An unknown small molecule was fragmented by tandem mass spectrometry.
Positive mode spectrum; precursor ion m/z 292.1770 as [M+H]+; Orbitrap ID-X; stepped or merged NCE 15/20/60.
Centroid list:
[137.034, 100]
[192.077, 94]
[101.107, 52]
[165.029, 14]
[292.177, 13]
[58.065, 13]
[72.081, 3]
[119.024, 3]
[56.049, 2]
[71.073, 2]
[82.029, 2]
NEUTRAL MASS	291.1695
PRECURSOR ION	C14H22N5O2+
FRAGMENTS	192.077 C9H10N3O2+, 119.024 C6H3N2O+, 101.107 C5H13N2+, 72.081 C4H10N+, 58.065 C3H8N+
FORMULA	C14H21N5O2
RDBE	7
GROUPS	amide; tertiary amine; urea; pyridine
SMILES	CN(C)C(=O)c1cc(NC(=O)N2CC(N(C)C)C2)ccn1
